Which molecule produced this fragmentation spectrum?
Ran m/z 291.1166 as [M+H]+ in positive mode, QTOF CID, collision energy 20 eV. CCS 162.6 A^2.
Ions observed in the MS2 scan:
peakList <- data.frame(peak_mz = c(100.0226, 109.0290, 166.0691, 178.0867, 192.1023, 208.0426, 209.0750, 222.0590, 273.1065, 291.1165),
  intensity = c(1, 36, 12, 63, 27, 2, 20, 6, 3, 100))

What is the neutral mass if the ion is [M+H]+? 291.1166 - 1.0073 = 290.1093 Da.
Accurate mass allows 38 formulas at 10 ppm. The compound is C15H18N2O2S (+1.5 ppm, 8 rings plus double bonds).
Going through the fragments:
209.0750 C10H13N2OS+, loss of C5H6O
192.1023 C11H14NO2+, loss of C4H5NS
178.0867 C10H12NO2+, loss of C5H7NS
166.0691 C9H12NS+, loss of C6H7NO2
109.0290 C6H5O2+, loss of C9H14N2S
Substructures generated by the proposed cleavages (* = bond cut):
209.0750 *C(=O)N1CCCCC1c1nc(C)cs1
192.1023 *C1CCCCN1C(=O)c1occc1C
166.0691 *CCCCC(*)c1nc(C)cs1
109.0290 *C(=O)c1occc1C
Output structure Cc1csc(C2CCCCN2C(=O)c2occc2C)n1, formula C15H18N2O2S.
